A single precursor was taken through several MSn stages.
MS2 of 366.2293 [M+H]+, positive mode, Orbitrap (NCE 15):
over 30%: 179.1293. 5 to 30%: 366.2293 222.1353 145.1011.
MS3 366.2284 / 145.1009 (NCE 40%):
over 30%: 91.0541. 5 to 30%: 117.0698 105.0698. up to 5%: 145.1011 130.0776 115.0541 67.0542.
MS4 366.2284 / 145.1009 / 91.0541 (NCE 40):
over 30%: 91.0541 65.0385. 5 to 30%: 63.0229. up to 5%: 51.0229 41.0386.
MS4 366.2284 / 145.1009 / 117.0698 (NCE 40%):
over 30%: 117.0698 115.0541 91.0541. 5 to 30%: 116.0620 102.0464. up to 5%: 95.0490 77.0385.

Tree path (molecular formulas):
C21H28N5O+, minus C10H15N5O gives C11H13+, minus C4H6 gives C7H7+
C21H28N5O+, minus C10H15N5O gives C11H13+, minus C2H4 gives C9H9+
{"formula": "C21H27N5O", "smiles": "C=CCCC(NC(=O)N1CCN(c2nccnc2C)CC1)c1ccccc1"}
